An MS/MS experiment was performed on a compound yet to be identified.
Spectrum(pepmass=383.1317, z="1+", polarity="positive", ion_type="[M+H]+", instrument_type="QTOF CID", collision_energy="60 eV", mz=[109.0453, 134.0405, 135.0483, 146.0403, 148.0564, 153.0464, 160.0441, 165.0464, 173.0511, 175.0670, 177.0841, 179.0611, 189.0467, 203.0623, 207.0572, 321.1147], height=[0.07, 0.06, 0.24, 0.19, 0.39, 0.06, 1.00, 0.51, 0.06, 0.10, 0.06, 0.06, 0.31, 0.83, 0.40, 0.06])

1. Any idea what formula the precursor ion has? C20H17F2N4O2+
2. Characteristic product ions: 109.0453 = fluorobenzyl
3. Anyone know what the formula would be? C20H16F2N4O2
4. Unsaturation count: 14
5. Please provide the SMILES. Cc1cc(F)ccc1-n1ccc(C(=O)Nc2cc3c(cc2F)NC(=O)CC3)n1
6. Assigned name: 1-(4-fluoro-2-methylphenyl)-N-(7-fluoro-2-oxo-1,2,3,4-tetrahydroquinolin-6-yl)-1H-pyrazole-3-carboxamide
